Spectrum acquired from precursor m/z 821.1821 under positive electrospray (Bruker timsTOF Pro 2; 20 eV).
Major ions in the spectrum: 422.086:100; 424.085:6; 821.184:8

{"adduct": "[2M+Na]+", "formula": "C18H17ClF3N3O2"}
